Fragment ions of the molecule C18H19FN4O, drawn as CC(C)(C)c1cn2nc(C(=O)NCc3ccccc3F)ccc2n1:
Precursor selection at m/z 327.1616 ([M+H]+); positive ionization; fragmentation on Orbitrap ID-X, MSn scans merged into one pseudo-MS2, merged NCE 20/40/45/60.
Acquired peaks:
42.0338 = 13 C2H4N+ | 55.0542 = 9 C4H7+ | 57.0134 = 21 | 57.0698 = 18 C4H9+ | 63.0228 = 8 | 67.0416 = 16 | 82.0650 = 7 | 83.0290 = 41 | 109.0447 = 94 C7H6F+ | 120.0555 = 65 C6H6N3+ | 134.0838 = 9 | 146.0712 = 11 | 160.0868 = 51 C9H10N3+ | 161.0947 = 23 C9H11N3+ | 176.1182 = 100 C10H14N3+ | 327.1613 = 32 C18H20FN4O+
